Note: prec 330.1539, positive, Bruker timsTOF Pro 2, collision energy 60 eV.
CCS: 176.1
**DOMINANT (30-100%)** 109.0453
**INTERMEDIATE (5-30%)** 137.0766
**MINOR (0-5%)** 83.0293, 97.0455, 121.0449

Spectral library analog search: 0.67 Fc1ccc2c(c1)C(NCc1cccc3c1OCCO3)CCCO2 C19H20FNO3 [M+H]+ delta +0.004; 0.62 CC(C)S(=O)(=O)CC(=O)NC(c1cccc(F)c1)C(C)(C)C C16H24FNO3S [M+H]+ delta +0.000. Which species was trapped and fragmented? [M+H]+. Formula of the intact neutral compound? C16H24FNO3S. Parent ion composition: C16H25FNO3S+. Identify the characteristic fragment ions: 109.0453 = fluorobenzyl. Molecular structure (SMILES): CC(C)(C(=O)NCCS(=O)(=O)C(C)(C)C)c1ccc(F)cc1.
